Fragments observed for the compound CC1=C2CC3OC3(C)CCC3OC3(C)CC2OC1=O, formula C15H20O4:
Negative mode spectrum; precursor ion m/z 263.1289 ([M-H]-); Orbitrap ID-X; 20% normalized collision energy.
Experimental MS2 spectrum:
[151.113 | 6 / 177.128 | 6 / 201.128 | 8 / 219.138 | 96 / 263.127 | 100]
